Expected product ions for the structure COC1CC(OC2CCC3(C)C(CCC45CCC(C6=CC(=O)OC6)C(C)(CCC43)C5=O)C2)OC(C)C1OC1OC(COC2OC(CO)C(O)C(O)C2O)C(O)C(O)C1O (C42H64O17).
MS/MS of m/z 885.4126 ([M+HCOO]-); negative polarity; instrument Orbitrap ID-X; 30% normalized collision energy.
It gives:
MODERATE at m/z 73.029 [C3H5O2-] 85.029 [C4H5O2-] 119.035 [C4H7O4-] 125.024 [C6H5O3-] 143.034 [C6H7O4-] 159.029 [C6H7O5-] 323.097 [C12H19O10-].
MAJOR at m/z 59.013 [C2H3O2-] 71.013 [C3H3O2-] 89.024 [C3H5O3-] 101.024 [C4H5O3-] 113.024 [C5H5O3-] 161.045 [C6H9O5-].
